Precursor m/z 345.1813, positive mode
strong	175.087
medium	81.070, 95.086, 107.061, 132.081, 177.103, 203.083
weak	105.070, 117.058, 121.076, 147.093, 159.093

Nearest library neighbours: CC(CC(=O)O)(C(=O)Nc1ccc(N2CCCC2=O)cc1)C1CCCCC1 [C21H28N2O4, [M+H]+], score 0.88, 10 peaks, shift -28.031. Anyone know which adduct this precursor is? [M+H]+. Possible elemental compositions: C19H24N2O4 (+1.2 ppm), C17H29FN2S2 (-4.6 ppm), C10H29N6O3PS (-5.6 ppm), C10H23F3N8S (+6.3 ppm), C15H20N8O2 (+9.0 ppm); 51 CHNOPSFCl formulas within 10 ppm. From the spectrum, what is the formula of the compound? C19H24N2O4. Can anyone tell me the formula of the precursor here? C19H25N2O4+. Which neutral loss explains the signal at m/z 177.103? C9H12O3. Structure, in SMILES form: O=C(CC1(C(=O)O)CCCCC1)Nc1ccc(N2CCCC2=O)cc1. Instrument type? Bruker timsTOF Pro 2. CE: 60 eV. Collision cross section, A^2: 188.2.
